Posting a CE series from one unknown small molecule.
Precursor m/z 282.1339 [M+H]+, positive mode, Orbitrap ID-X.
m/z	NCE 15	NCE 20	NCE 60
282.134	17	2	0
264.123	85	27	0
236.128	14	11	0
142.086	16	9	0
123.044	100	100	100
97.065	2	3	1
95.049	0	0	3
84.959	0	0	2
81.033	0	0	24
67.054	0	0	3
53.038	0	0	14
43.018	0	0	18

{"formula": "C14H19NO5", "smiles": "Cc1cc(C(=O)NCC2(C(=O)O)CCOCC2)c(C)o1"}
